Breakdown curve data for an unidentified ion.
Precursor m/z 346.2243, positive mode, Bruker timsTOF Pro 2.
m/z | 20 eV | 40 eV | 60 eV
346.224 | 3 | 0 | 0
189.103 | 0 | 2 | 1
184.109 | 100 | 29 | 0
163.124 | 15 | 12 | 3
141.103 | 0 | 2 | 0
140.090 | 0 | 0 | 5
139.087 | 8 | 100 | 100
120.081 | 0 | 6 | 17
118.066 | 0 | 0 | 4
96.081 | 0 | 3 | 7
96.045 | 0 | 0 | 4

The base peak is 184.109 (C8H14N3O2+) when the collision energy is low and 139.087 (C7H11N2O+) when it is high.
adduct	[M+H]+
formula	C18H27N5O2
smiles	NC(=O)CN1CCC(NC(=O)N2CCN(c3ccccc3)CC2)CC1
name	N-[1-(carbamoylmethyl)piperidin-4-yl]-4-phenylpiperazine-1-carboxamide
